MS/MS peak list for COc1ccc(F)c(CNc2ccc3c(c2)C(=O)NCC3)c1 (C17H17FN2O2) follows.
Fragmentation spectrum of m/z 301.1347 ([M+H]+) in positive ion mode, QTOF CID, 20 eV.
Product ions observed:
>30% at m/z 139.056 [C8H8FO+] 301.136 [C17H18FN2O2+].
5-30% at m/z 161.072 [C9H9N2O+] 175.087 [C10H11N2O+] 258.129 [C16H17FNO+] 281.129 [C17H17N2O2+].
